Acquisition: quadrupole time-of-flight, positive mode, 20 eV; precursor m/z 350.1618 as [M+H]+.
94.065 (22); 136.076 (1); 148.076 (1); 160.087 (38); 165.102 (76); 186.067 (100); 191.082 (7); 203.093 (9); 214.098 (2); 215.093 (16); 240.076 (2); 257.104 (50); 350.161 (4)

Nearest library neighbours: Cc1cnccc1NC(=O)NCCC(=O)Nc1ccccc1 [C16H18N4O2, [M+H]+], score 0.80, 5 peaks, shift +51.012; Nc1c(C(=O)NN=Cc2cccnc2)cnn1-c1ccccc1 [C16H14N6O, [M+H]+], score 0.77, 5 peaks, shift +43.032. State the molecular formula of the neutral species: C19H19N5O2. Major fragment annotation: 257.104 C13H13N4O2+, 215.093 C11H11N4O+, 203.093 C10H11N4O+, 191.082 C10H11N2O2+, 186.067 C10H8N3O+, 165.102 C9H13N2O+, 160.087 C9H10N3+, 94.065 C6H8N+. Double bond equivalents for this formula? 13. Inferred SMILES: O=C(CCNC(=O)Nc1ccn(-c2ccccc2)n1)Nc1ccccc1.
